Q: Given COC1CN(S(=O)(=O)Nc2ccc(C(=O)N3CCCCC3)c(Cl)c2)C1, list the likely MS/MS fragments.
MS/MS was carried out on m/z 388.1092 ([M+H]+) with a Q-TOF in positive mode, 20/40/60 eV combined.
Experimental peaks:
dominant [above 30% of base peak]: [301.041 [C12H14ClN2O3S+] / 237.079 [C12H14ClN2O+] / 388.110 [C16H23ClN3O4S+]]
intermediate [5-30%]: [88.076 [C4H10NO+] / 201.103 [C12H13N2O+] / 202.110 / 154.006 [C7H5ClNO+] / 173.108 [C11H13N2+]]
minor [below 5%]: [145.077 / 106.053 / 151.990 [C7H3ClNO+] / 84.081 [C5H10N+] / 123.995 [C6H3ClN+] / 215.952 [C7H3ClNO3S+] / 126.011 [C6H5ClN+] / 134.048]
CCS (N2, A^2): 193.9
